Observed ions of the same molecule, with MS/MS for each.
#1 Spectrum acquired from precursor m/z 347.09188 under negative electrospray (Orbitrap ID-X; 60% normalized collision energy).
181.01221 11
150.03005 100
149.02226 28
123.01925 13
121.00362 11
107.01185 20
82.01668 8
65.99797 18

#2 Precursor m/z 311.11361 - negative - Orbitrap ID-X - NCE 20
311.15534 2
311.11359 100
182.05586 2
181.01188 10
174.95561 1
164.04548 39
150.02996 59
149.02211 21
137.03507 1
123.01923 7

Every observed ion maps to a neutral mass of 312.1225 from 347.09188 as [M+Cl]-; 312.1209 from 311.11361 as [M-H]-.
{"formula": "C16H16N4O3", "fragments": "from the [M-H]- precursor, 164.04548 C7H6N3O2-, 150.02996 C6H4N3O2-, 149.02211 C6H3N3O2-", "smiles": "CCc1ccc(NC(=O)Cn2cnc3onc(C)c3c2=O)cc1", "name": "N-(4-ETHYLPHENYL)-2-{3-METHYL-4-OXO-4H,5H-[1,2]OXAZOLO[5,4-D]PYRIMIDIN-5-YL}ACETAMIDE"}
